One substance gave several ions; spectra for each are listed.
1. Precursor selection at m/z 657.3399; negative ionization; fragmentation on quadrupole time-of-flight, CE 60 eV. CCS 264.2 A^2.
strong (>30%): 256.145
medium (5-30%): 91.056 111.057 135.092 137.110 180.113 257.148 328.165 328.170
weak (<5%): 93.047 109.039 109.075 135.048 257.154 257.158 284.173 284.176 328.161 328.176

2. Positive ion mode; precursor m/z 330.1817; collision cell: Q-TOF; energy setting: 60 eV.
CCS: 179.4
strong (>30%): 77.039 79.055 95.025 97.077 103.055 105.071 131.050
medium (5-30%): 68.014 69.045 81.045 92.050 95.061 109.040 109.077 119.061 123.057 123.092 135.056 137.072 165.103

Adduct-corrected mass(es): 329.1736 from 657.3399 as [2M-H]-; 329.1744 from 330.1817 as [M+H]+.
Formula	C18H23N3O3
Fragments	from the [2M-H]- precursor, 328.165 C18H22N3O3-, 256.145 C15H18N3O-, 180.113 C9H14N3O-, 135.092 C8H11N2-, 91.056 C7H7-
Smiles	CCn1cc(C(=O)NCCc2ccc(C(=O)O)cc2)c(C(C)C)n1
